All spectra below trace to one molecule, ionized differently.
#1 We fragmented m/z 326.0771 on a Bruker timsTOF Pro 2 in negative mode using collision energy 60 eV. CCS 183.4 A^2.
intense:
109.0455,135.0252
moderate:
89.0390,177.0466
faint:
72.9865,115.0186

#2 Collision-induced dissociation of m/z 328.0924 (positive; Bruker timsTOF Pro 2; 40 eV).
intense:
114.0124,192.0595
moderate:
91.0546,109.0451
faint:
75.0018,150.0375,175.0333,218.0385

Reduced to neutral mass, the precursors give 327.0844 from 326.0771 as [M-H]-; 327.0851 from 328.0924 as [M+H]+.
{"formula": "C17H14FN3OS", "fragments": "from the [M+H]+ precursor, 192.0595 C9H10N3S+, 114.0124 C3H4N3S+, 109.0451 C7H6F+, 91.0546 C7H7+", "smiles": "O=C(Cc1cccc(F)c1)Nc1nnc(Cc2ccccc2)s1"}
